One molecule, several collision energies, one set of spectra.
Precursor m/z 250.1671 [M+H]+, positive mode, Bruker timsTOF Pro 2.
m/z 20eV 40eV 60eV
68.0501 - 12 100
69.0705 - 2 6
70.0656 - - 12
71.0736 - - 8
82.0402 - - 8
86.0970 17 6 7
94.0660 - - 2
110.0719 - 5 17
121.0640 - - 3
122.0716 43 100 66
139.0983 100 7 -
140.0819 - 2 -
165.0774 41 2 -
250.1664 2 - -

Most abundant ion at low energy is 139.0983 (C6H11N4+); at high energy it is 68.0501 (C4H6N+).
1. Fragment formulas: 165.0774 C7H9N4O+, 139.0983 C6H11N4+, 122.0716 C6H8N3+, 110.0719 C5H8N3+, 86.0970 C5H12N+, 70.0656 C4H8N+, 68.0501 C4H6N+
2. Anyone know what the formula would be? C12H19N5O
3. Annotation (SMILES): CC1(C)CC1NC(=O)NCc1nc(C2CC2)n[nH]1
